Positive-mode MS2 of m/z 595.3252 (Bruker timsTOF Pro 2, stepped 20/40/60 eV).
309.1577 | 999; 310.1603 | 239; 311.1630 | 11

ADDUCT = [2M+Na]+
FORMULA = C17H22N2O2
RDBE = 8
